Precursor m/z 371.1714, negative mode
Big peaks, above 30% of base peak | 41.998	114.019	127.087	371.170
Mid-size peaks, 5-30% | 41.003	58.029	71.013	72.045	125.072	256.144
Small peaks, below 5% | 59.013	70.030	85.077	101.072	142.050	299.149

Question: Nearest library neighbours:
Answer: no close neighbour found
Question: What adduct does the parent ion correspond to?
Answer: [M-H]-
Question: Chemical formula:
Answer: C19H24N4O4
Question: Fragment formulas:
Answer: 127.087 C6H11N2O-, 114.019 C4H4NO3-, 41.998 CNO-
Question: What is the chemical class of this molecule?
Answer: Indoles and derivatives / Tryptamines and derivatives
Question: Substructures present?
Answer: carboxylic acid, amide, urea, benzene ring, indole, piperazine
Question: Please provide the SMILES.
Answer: O=C(O)CCNC(=O)N1CCN(C(=O)CCc2c[nH]c3ccccc23)CC1
Question: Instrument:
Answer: Orbitrap ID-X, MSn scans merged into one pseudo-MS2
Question: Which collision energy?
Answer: NCE 20/30/40/60 merged
